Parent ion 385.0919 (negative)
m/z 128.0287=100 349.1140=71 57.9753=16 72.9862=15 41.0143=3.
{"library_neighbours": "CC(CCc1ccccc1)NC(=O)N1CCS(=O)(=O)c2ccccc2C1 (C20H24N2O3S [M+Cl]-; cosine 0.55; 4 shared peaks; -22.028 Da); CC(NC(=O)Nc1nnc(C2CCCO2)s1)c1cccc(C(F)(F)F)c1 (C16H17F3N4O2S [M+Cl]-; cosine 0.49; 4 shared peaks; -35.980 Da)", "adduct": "[M+Cl]-", "candidate_formulas": "C16H19FN4O2S (+3.5 ppm), C23H20ClF (-3.6 ppm), C8H24ClFN8S2 (-3.7 ppm), C17H28Cl2OS (-3.7 ppm); 44 CHNOPSFCl formulas within 5 ppm", "formula": "C16H19FN4O2S", "fragments": "349.1140 C16H18FN4O2S-; 128.0287 C4H6N3S-; 41.0143 CHN2-", "neutral_losses": "ClH (hydrogen chloride) to 349.1140", "groups": "urea, benzene ring, aryl fluoride", "smiles": "c1(C2(NC(=O)Nc3nnc(CC)s3)CCOCC2)ccc(F)cc1", "instrument": "Orbitrap ID-X, MSn scans merged into one pseudo-MS2", "collision_energy": "merged NCE 15/20/40/60"}
